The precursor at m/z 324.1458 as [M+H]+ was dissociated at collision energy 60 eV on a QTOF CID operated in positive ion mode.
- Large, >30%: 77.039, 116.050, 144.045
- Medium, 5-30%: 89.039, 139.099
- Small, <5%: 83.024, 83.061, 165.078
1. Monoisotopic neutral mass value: 323.1382
2. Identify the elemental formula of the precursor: C17H18N5O2+
3. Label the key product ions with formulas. 165.078 C7H9N4O+; 144.045 C9H6NO+; 139.099 C6H11N4+; 116.050 C8H6N+; 77.039 C6H5+
4. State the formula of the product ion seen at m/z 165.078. C7H9N4O+
5. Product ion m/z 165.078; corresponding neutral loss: C10H9NO
6. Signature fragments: 77.039 = phenyl
7. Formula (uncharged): C17H17N5O2
8. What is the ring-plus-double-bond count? 12
9. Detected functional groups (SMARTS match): amide; benzene ring
10. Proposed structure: c1(C2CC2)nnc(NC(=O)c2c(-c3ccccc3)noc2C)n1C
